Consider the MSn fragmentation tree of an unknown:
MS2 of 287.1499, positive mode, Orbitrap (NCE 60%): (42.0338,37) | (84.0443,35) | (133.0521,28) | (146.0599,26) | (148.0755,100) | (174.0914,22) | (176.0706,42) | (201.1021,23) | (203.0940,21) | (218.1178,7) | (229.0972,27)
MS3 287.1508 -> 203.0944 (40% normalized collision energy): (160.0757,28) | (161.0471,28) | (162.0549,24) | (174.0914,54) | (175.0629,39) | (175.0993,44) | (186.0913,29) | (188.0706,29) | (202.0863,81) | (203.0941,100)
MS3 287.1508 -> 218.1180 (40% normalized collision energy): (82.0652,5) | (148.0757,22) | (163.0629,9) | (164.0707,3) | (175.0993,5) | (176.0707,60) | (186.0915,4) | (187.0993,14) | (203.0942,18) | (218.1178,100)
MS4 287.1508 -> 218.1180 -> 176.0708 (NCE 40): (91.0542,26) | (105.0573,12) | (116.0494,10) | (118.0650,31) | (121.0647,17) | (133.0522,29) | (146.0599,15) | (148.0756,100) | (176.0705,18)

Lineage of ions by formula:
C15H19N4O2+ -(C3H6N3)-> C12H13NO2+
adduct: [M+H]+
formula: C15H18N4O2
smiles: n1nc(C(=O)N2CCCCc3cc(OC)ccc32)cn1C
name: 7-methoxy-1-(1-methyl-1H-1,2,3-triazole-4-carbonyl)-2,3,4,5-tetrahydro-1H-1-benzazepine
